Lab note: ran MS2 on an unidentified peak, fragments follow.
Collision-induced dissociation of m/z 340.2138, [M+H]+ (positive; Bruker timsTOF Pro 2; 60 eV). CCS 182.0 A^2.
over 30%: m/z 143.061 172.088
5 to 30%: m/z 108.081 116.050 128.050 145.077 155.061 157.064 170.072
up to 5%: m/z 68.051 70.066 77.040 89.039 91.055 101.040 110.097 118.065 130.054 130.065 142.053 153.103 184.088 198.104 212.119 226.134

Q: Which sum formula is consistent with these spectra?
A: C19H25N5O
Q: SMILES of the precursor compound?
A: O=C(N)C1CCCN1C1CCN(c2ncnc3cccc(C)c23)CC1
